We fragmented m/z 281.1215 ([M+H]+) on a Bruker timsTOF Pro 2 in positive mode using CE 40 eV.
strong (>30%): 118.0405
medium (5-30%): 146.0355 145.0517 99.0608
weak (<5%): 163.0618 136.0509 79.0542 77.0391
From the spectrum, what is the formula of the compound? C13H14F2N4O
Functional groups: amide; pyridine; imidazole
Structure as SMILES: n1c[nH]c2nc(C(=O)NC3CCC(F)(F)CC3)ccc12
Which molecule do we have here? N-(4,4-difluorocyclohexyl)-3H-imidazo[4,5-b]pyridine-5-carboxamide
